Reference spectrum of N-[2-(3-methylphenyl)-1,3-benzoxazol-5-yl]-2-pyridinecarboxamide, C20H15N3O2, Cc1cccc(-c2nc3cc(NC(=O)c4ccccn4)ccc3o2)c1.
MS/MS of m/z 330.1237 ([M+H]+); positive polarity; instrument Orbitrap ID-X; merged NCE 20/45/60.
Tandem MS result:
80.0490,37 C5H6N+ / 96.0439,2 / 105.0694,3 / 134.0231,6 / 251.0813,77 C15H11N2O2+ / 330.1234,100 C20H16N3O2+
